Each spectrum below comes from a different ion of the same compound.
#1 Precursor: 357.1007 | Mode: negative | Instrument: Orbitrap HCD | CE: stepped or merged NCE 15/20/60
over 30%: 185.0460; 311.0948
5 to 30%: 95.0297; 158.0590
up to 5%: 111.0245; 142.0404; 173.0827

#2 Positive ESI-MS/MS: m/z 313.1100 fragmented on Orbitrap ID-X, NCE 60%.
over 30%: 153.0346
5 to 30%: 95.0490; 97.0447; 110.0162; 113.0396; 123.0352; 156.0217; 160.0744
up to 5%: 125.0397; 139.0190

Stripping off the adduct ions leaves 312.1025 from 357.1007 as [M+HCOO]-, 312.1027 from 313.1100 as [M+H]+.
Predicted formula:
C16H13FN4O2
Annotate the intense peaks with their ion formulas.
from the [M+H]+ precursor, 160.0744 C8H8N4+, 153.0346 C8H6FO2+, 113.0396 C6H6FO+, 110.0162 C6H3FO+, 97.0447 C6H6F+
Top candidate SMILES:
COc1ccc(F)cc1C(=O)Nc1cccc(-c2ncn[nH]2)c1
